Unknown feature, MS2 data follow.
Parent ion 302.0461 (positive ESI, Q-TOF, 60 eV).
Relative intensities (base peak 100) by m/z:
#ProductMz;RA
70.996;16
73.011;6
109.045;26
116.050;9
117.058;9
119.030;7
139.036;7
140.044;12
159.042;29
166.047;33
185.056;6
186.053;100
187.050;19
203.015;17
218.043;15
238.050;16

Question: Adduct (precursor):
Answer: [M+H]+
Question: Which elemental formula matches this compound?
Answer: C13H10F3NO2S
Question: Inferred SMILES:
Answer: c1cc(-c2nc(C)c(C(=O)O)s2)cc(C(F)(F)F)c1C
